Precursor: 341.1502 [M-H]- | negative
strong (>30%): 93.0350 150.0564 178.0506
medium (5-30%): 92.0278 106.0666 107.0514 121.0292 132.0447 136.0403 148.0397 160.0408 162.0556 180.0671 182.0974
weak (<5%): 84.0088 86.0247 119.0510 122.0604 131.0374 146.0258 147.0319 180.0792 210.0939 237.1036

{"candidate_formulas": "C19H22N2O4 (-1.4 ppm), C14H31ClN2OS2 (+2.5 ppm), C11H23FN4O7 (+7.0 ppm); 57 CHNOPSFCl formulas within 10 ppm", "formula": "C19H22N2O4", "rdbe": "10", "smiles": "Cc1cccc(NC(=O)C(C)Oc2cccc(C(=O)NCCO)c2)c1", "instrument": "Bruker timsTOF Pro 2", "collision_energy": "60 eV", "ccs": "179.9"}
